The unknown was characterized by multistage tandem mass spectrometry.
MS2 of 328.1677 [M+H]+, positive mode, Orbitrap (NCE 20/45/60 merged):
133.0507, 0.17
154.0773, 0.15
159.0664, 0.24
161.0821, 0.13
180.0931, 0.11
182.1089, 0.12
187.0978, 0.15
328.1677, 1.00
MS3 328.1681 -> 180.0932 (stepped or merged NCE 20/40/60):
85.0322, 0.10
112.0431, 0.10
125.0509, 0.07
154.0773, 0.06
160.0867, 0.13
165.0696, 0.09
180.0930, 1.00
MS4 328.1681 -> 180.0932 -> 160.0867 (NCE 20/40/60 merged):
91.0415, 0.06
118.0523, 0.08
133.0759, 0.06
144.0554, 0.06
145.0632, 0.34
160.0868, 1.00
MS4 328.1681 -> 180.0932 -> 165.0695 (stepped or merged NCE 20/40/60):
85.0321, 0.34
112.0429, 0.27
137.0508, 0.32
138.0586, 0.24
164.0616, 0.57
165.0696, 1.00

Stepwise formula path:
C16H19FN7+ -(C7H8N4)-> C9H11FN3+ -(FH)-> C9H10N3+
C16H19FN7+ -(C7H8N4)-> C9H11FN3+ -(CH3)-> C8H8FN3+
FORMULA	C16H18FN7
SMILES	CCc1ncnc(N2CCCN(c3nccc(C#N)n3)CC2)c1F
NAME	2-[4-(6-ethyl-5-fluoropyrimidin-4-yl)-1,4-diazepan-1-yl]pyrimidine-4-carbonitrile
